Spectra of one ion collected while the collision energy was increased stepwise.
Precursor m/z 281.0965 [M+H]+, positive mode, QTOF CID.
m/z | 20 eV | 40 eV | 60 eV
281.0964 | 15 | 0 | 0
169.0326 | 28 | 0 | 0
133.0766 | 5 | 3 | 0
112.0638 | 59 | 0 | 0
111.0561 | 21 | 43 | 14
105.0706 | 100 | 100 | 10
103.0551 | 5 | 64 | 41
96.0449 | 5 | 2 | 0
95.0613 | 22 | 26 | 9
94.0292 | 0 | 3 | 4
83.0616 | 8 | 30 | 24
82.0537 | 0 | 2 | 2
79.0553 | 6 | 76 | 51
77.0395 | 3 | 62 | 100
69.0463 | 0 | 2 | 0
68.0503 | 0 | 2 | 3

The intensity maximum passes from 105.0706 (C8H9+) at low energy to 77.0395 (C6H5+) at high energy.
Q: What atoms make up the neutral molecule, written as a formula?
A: C13H16N2O3S
Q: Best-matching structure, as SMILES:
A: CCc1cccc(S(=O)(=O)NCCc2cnoc2)c1
Q: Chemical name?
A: 3-ethyl-N-[2-(1,2-oxazol-4-yl)ethyl]benzene-1-sulfonamide
